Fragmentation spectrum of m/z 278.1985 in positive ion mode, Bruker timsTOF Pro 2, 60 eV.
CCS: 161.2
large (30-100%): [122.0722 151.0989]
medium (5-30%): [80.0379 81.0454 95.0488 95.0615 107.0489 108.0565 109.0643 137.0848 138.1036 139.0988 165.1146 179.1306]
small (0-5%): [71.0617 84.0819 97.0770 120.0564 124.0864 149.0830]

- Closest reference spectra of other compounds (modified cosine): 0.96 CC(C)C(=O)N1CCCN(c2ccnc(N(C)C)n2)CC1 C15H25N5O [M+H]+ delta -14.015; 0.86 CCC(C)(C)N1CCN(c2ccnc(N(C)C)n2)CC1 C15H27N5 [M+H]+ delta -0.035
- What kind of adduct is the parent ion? [M+H]+
- Anyone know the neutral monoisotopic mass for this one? 277.1903
- Formula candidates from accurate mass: C11H24FN5O2 (-0.6 ppm), C12H28N3O2P (-2.5 ppm), C13H28ClN3O (-3.1 ppm), C14H23N5O (+3.5 ppm), C14H31NS2 (+5.2 ppm); 7 CHNOPSFCl formulas within 10 ppm
- Proposed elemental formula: C14H23N5O
- Product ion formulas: 165.1146 C8H13N4+, 151.0989 C7H11N4+, 122.0722 C6H8N3+, 108.0565 C5H6N3+, 95.0615 C5H7N2+
- Can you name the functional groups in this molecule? amide, pyrimidine
- Resolved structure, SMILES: CCC(=O)N1CCCN(c2ccnc(N(C)C)n2)CC1
